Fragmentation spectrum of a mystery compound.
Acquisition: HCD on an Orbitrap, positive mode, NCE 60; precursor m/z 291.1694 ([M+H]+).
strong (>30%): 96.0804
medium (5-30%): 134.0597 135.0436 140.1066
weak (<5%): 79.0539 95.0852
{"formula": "C16H22N2O3", "smiles": "O=C(CCC1CCCNC1)NCc1ccccc1C(=O)O"}
